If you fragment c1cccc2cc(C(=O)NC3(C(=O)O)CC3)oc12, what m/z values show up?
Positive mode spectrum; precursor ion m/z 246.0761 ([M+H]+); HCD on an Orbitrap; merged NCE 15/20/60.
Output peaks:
# high (> 30 %)
89.0383 [C7H5+]	145.0282 [C9H5O2+]	200.0704 [C12H10NO2+]	228.0653 [C13H10NO3+]
# mid (5–30 %)
56.0493 [C3H6N+]	128.0618	129.0696	131.0489	246.0759 [C13H12NO4+]
# low (≤ 5 %)
145.0642
